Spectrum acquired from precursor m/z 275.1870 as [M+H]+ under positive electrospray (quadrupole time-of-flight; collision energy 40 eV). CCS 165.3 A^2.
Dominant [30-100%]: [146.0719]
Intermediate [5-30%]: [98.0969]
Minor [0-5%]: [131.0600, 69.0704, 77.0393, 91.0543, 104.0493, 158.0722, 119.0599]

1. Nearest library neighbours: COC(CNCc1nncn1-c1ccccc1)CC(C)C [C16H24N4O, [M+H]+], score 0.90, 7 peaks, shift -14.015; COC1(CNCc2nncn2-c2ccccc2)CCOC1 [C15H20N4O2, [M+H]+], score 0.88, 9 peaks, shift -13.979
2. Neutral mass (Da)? 274.1794
3. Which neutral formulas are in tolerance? C15H22N4O (+1.3 ppm), C14H27ClN2O (-5.4 ppm), C10H22F4N4 (+6.1 ppm), C14H26O5 (+6.2 ppm); 8 CHNOPSFCl formulas within 10 ppm
4. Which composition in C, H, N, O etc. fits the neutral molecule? C15H22N4O
5. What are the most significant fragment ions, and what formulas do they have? 146.0719 C8H8N3+, 98.0969 C6H12N+, 69.0704 C5H9+
6. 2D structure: CCC(C)(CNCc1nncn1-c1ccccc1)OC
